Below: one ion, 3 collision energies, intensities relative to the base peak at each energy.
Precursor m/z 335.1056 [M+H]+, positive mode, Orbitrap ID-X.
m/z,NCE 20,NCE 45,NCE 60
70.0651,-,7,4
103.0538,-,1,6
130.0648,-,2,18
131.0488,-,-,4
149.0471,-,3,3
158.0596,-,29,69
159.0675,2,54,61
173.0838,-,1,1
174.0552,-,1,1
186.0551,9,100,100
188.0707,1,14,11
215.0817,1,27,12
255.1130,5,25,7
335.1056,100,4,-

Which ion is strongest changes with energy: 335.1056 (C16H19N2O4S+) at the low end, 186.0551 (C11H8NO2+) at the high end.
1. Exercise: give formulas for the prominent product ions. 255.1130 C15H15N2O2+, 215.0817 C12H11N2O2+, 188.0707 C11H10NO2+, 186.0551 C11H8NO2+, 159.0675 C10H9NO+, 158.0596 C10H8NO+, 130.0648 C9H8N+
2. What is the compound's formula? C16H18N2O4S
3. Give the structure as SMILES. Cc1nc(-c2ccco2)ccc1C(=O)N1CCC(S(C)(=O)=O)C1
